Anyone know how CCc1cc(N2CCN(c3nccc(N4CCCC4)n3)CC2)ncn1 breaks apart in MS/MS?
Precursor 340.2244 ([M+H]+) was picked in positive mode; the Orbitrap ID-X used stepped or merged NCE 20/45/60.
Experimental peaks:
135.0790 (2%)
150.1023 (36%)
166.0973 (2%)
176.1181 (6%)
191.1289 (43%)
217.1446 (44%)
218.1401 (2%)
340.2240 (100%)
